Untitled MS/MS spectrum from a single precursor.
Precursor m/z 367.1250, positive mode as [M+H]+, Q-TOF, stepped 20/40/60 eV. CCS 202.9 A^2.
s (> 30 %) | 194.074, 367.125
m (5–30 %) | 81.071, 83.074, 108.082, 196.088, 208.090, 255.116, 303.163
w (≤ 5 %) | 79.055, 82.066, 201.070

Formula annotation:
C18H23ClN2O2S
Give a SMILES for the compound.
N#CC1(CS(=O)(=O)N2CCC(c3ccc(Cl)cc3)CC2)CCCC1
